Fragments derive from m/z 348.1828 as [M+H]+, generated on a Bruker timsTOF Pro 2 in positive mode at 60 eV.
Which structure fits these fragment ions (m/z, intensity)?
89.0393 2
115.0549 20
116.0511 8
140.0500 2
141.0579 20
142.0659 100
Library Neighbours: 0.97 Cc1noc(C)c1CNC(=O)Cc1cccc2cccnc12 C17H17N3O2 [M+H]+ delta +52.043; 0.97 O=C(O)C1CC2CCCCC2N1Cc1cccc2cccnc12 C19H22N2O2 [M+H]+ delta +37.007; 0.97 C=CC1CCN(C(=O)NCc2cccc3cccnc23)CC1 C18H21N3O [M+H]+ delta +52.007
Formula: C20H21N5O
Groups: amide, tertiary amine, benzene ring, pyridine, piperazine
Smiles: C1CN(C(=O)c2cnc(C)cn2)CCN1Cc1cccc2cccnc12
Name: 8-{[4-(5-methylpyrazine-2-carbonyl)piperazin-1-yl]methyl}quinoline
